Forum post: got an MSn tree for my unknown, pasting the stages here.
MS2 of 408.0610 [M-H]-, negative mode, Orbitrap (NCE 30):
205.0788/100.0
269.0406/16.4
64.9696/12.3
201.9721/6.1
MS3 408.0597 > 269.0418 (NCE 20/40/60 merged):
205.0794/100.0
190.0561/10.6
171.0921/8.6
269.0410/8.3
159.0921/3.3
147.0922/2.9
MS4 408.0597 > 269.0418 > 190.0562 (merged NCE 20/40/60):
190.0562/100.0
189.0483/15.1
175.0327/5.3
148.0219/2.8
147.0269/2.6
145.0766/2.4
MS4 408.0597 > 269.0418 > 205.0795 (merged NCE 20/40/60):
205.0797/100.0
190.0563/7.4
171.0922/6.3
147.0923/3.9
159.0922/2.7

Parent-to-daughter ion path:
C18H19ClN3O2S2- -(C7H6ClN)-> C11H13N2O2S2- -(CH3O2S)-> C10H10N2S-
C18H19ClN3O2S2- -(C7H6ClN)-> C11H13N2O2S2- -(O2S)-> C11H13N2S-
Which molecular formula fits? C18H20ClN3O2S2. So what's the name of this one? N-[(4-CHLOROPHENYL)METHYL]-4-(3,4-DIMETHYL-1H-PYRAZOL-5-YL)-2,5-DIMETHYLTHIOPHENE-3-SULFONAMIDE. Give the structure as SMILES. Cc1[nH]nc(-c2c(C)sc(C)c2S(=O)(=O)NCc2ccc(Cl)cc2)c1C.
